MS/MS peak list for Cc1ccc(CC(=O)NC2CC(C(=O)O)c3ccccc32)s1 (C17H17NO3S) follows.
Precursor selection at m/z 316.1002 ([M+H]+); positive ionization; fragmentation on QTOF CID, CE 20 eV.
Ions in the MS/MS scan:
111.0267[0.25] "C6H7S+",115.0549[0.24] "C9H7+",117.0706[0.07] "C9H9+",132.0816[0.12] "C9H10N+",133.0654[0.62] "C9H9O+",139.0217[0.17] "C7H7OS+",143.0500[0.05] "C10H7O+",156.0483[1.00] "C7H10NOS+",160.0754[0.02] "C10H10NO+",161.0602[0.83] "C10H9O2+",270.0955[0.35] "C16H16NOS+"
